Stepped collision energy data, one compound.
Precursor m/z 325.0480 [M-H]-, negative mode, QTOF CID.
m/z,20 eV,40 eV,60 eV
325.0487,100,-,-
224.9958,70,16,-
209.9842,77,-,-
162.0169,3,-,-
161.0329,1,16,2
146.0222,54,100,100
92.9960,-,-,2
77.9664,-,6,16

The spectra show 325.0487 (C11H12F3N2O4S-) as the strongest signal at low energy, with 146.0222 (C6H3F3N-) taking its place at high energy.
FRAGMENTS: 224.9958 C6H4F3N2O2S-, 209.9842 C6H3F3NO2S-, 146.0222 C6H3F3N-, 77.9664 NO2S-
FORMULA: C11H13F3N2O4S
SMILES: CC(C)C(NS(=O)(=O)c1cccnc1C(F)(F)F)C(=O)O
